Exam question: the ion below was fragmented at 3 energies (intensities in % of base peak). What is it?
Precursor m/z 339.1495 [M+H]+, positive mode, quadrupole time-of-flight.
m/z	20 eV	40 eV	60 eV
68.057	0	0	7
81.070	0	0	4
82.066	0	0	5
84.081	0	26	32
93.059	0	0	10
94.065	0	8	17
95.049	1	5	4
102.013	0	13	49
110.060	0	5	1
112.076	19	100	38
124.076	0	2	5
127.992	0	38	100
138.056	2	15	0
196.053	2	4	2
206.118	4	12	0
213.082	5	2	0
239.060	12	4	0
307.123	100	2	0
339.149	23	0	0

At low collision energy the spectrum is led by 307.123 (C14H19N4O2S+); at high energy, 127.992 (C3H2N3OS+) takes over.
MS2 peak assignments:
307.123 C14H19N4O2S+; 239.060 C9H11N4O2S+; 206.118 C12H16NO2+; 138.056 C7H8NO2+; 127.992 C3H2N3OS+; 112.076 C6H10NO+; 102.013 C2H4N3S+; 94.065 C6H8N+
Elemental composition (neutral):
C15H22N4O3S
Output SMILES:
c1(NC(=O)C2CCN(C(=O)CC3(OC)CCC3)CC2)nncs1
